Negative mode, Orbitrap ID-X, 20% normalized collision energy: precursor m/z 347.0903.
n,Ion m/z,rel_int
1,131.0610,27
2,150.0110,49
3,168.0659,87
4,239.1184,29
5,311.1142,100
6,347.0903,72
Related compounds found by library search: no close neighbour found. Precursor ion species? [M-H]-. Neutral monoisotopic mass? 348.0989. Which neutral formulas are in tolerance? C10H18ClN8O2P (-0.9 ppm), C9H22ClN4O6P (+3.0 ppm), C16H17ClN4O3 (-3.9 ppm), C12H13ClN10O (+3.9 ppm); 52 CHNOPSFCl formulas within 5 ppm. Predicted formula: C16H17ClN4O3. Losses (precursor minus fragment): ClH (hydrogen chloride) to 311.1142. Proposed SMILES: O=C(NC1CCC(C(=O)O)CC1)c1cnnn1-c1ccccc1Cl.
